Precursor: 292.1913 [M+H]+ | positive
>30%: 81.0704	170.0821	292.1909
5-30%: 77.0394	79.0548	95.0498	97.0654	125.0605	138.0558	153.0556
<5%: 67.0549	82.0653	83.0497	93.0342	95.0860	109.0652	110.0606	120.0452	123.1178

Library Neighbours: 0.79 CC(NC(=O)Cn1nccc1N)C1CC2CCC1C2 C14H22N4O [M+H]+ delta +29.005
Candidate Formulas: C14H26FNO4 (-1.9 ppm), C17H25NO3 (+2.0 ppm), C15H27F2NS (+2.7 ppm); 9 CHNOPSFCl formulas within 10 ppm
Formula: C17H25NO3
Smiles: COC(=O)C12CC(C(=O)NC(C3CCC3)C3CCC3)(C1)C2
Name: methyl 3-[(dicyclobutylmethyl)carbamoyl]bicyclo[1.1.1]pentane-1-carboxylate
Instrument: Bruker timsTOF Pro 2
Collision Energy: stepped 20/40/60 eV
Ccs: 176.7
